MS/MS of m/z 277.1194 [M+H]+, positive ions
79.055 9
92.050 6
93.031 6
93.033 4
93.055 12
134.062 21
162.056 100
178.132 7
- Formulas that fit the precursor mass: C14H16N2O4 (+4.0 ppm), C12H18F2N2OS (+4.8 ppm), C14H16F4O (-5.8 ppm), C10H20F3O3P (+6.9 ppm), C9H17ClN6O2 (+7.1 ppm); 25 CHNOPSFCl formulas within 10 ppm
- Provide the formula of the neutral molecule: C14H16N2O4
- Annotation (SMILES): C=CCNC(=O)COC(=O)c1cccc(NC(C)=O)c1
- Which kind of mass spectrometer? Bruker timsTOF Pro 2
- Which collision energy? 20/40/60 eV combined
